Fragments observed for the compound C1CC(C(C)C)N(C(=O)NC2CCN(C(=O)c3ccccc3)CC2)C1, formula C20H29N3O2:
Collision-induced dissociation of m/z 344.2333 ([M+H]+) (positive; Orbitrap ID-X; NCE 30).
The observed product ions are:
140.1069 (100)
114.1276 (27)
84.0807 (20)
231.1131 (15)
105.0334 (15)
187.1231 (10)
98.0963 (8)
97.1011 (7)
55.0542 (6)
95.0854 (5)
112.1120 (3)
188.1070 (3)
